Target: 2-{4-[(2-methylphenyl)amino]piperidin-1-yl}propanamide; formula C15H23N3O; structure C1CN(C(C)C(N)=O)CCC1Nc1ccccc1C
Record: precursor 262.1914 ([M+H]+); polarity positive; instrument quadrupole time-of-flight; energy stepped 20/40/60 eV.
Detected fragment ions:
84.0811(3.5) = C5H10N+; 98.0970(81.3) = C6H12N+; 101.0712(8.9) = C4H9N2O+; 110.0968(57.6) = C7H12N+; 155.1187(100.0) = C8H15N2O+; 160.1133(5.2) = C11H14N+; 217.1714(4.8) = C14H21N2+; 262.1919(19.6) = C15H24N3O+
Ion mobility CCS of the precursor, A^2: 162.1
